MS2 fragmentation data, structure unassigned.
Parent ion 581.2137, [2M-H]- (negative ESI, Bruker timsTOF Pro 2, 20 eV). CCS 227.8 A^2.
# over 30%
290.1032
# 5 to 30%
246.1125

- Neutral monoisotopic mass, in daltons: 291.1107
- Deduce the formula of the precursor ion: C30H33N2O10-
- Assign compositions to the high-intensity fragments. 290.1032 C15H16NO5-, 246.1125 C14H16NO3-
- Which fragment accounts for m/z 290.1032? C15H16NO5-
- Which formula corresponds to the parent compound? C15H17NO5
- Calculate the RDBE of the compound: 8
- Groups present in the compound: carboxylic acid, amide, furan
- What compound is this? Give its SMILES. N1(C(=O)C2CC3CCC2O3)CCc2occc2C1C(=O)O
